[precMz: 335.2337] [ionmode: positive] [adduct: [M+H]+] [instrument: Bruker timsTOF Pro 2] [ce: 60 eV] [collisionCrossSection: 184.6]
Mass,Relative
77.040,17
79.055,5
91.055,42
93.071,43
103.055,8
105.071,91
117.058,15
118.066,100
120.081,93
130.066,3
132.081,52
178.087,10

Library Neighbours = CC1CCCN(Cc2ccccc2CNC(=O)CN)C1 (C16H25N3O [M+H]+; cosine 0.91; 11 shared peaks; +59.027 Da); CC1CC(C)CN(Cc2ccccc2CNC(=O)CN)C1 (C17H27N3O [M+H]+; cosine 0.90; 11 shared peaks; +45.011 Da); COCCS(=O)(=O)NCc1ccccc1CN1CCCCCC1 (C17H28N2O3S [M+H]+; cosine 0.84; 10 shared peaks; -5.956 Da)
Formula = C19H30N2O3
Fragments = 120.081 C8H10N+, 118.066 C8H8N+, 105.071 C8H9+
Smiles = CC(C)OCC(=O)NCc1ccccc1CN1CC(C)OC(C)C1
Name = N-({2-[(2,6-dimethylmorpholin-4-yl)methyl]phenyl}methyl)-2-(propan-2-yloxy)acetamide
